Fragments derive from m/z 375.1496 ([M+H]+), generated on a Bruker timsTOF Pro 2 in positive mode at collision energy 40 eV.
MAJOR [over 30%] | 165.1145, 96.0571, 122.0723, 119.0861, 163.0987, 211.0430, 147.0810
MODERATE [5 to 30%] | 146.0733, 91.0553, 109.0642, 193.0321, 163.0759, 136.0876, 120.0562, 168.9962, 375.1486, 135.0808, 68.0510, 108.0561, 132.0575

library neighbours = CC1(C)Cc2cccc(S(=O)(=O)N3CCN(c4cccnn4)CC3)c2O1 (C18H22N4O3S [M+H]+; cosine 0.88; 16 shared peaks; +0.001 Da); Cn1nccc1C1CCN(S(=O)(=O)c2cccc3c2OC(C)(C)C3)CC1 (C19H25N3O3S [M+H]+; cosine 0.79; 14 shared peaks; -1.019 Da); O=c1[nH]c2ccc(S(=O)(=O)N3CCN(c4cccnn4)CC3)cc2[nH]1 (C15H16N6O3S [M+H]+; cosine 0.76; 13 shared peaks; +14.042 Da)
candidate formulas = C18H22N4O3S (+2.8 ppm), C17H21F3N2O4 (-8.1 ppm), C17H27Cl2F3O (+8.6 ppm); 102 CHNOPSFCl formulas within 10 ppm
formula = C18H22N4O3S
fragments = 165.1145 C8H13N4+, 122.0723 C6H8N3+, 96.0571 C4H6N3+
groups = sulfonamide, benzene ring, piperazine
name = 2-{4-[(2,2-dimethyl-2,3-dihydro-1-benzofuran-7-yl)sulfonyl]piperazin-1-yl}pyrazine
smiles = c1ccc(S(=O)(=O)N2CCN(c3cnccn3)CC2)c2c1CC(C)(C)O2
